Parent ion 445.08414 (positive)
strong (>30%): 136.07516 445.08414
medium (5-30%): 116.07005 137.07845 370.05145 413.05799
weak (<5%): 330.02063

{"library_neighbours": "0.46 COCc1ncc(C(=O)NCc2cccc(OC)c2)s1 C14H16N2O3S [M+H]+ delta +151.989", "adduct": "[M+H]+", "formula": "C15H21IN6O2", "precursor_ion": "C15H22IN6O2+", "smiles": "COC(=O)NC(C)CNc1nccc(-c2cn(C(C)C)nc2I)n1", "instrument": "Orbitrap ID-X", "collision_energy": "NCE 20%"}
